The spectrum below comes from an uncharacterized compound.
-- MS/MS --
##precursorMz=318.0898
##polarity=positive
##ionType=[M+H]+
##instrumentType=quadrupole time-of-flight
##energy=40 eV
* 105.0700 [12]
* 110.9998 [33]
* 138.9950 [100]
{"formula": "C17H16ClNO3", "smiles": "N(CCc1ccccc1)(CC(=O)O)C(=O)c1ccc(Cl)cc1"}
